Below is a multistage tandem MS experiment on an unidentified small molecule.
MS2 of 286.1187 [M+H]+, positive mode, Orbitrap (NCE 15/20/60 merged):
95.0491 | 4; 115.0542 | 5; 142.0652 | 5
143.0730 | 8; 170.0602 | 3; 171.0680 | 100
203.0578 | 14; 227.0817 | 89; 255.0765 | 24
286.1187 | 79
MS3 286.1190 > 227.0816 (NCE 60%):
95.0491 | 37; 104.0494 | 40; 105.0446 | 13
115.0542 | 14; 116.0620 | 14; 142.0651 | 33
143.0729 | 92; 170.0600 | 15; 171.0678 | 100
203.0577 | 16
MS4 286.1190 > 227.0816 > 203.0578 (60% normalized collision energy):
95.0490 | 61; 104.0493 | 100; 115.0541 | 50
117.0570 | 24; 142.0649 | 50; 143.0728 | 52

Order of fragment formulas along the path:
C15H16N3O3+ -(C2H5NO)-> C13H11N2O2+
Neutral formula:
C15H15N3O3
Report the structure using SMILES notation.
CNC(=O)CNC(=O)c1ccnc(Oc2ccccc2)c1
